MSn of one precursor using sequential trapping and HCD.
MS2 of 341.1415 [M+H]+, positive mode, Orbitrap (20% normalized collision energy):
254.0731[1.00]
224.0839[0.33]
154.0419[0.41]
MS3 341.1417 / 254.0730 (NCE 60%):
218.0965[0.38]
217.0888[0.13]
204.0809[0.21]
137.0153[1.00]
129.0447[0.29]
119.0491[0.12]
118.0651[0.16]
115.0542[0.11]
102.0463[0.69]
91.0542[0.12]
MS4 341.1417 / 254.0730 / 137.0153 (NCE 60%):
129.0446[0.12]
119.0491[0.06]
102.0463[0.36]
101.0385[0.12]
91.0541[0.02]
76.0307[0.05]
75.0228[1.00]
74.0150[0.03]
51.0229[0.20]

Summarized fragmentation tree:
C20H22ClN2O+, minus C4H9NO gives C16H13ClN+, minus C8H7N gives C8H6Cl+
{"formula": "C20H21ClN2O", "smiles": "CC(C)C(=O)NCC(c1ccccc1Cl)c1c[nH]c2ccccc12"}
